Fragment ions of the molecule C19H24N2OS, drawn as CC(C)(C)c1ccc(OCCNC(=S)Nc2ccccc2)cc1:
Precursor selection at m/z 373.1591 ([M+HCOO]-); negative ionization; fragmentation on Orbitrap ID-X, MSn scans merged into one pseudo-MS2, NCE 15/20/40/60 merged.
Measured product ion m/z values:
327.152 36 C19H23N2OS-
177.048 23 C9H9N2S-
149.097 100 C10H13O-
133.066 6 C9H9O-
117.046 76
92.050 3 C6H6N-
57.975 44 CNS-
41.014 16
